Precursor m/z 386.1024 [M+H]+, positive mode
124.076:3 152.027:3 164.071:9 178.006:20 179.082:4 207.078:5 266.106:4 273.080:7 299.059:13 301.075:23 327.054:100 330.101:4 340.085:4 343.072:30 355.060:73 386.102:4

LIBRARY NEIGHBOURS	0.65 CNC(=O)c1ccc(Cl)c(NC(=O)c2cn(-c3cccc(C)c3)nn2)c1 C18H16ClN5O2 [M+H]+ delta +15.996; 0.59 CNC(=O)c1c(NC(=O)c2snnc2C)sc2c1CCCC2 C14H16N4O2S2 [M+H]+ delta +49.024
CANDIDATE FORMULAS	C18H16ClN5O3 (+2.5 ppm), C18H24ClNO2S2 (+3.7 ppm), C8H19F4N7O2S2 (-6.9 ppm), C12H15N7O8 (-8.0 ppm), C11H15N9O5S (+8.9 ppm); 151 CHNOPSFCl formulas within 10 ppm
FORMULA	C18H16ClN5O3
FRAGMENTS	355.060 C17H12ClN4O3+, 179.082 C9H11N2O2+, 164.071 C9H10NO2+
NAME	1-(2-chlorophenyl)-N-[2-methoxy-5-(methylcarbamoyl)phenyl]-1H-1,2,3-triazole-4-carboxamide
SMILES	CNC(=O)c1ccc(OC)c(NC(=O)c2cn(-c3ccccc3Cl)nn2)c1
INSTRUMENT	Bruker timsTOF Pro 2
COLLISION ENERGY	20 eV
CCS	199.7
